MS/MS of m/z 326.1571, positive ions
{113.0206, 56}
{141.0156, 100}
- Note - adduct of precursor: [M+H]+
- What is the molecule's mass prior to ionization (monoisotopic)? 325.1489
- Formulas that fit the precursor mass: C12H19N7O4 (-0.1 ppm), C17H21F2NO3 (+2.7 ppm), C7H19F4N7O3 (+3.9 ppm), C11H23N3O8 (+4.0 ppm), C23H19NO (+9.7 ppm); 32 CHNOPSFCl formulas within 10 ppm
- What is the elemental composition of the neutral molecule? C17H21F2NO3
- Best-matching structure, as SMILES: O=C(c1cccc(F)c1F)N1CCC(OCC2CCOC2)CC1
- MS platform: Bruker timsTOF Pro 2
- CE: 60 eV
- CCS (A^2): 166.7
